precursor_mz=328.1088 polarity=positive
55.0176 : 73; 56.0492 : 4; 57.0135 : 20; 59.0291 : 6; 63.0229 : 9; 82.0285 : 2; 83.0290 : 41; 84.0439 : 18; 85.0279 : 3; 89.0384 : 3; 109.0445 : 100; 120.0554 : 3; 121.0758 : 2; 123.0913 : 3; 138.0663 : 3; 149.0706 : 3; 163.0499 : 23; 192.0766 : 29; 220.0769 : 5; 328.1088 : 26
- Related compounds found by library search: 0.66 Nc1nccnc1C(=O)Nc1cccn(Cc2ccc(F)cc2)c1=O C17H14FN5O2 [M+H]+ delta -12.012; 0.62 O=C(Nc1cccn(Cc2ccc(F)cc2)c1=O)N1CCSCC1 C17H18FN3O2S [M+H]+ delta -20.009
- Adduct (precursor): [M+H]+
- Composition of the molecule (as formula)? C17H14FN3O3
- Report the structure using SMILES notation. O=C(Cc1ccc(F)cc1)N1CC(c2nc(-c3ccco3)no2)C1
- Instrument: Orbitrap ID-X, MSn scans merged into one pseudo-MS2
- Energy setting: stepped or merged NCE 20/30/40/60
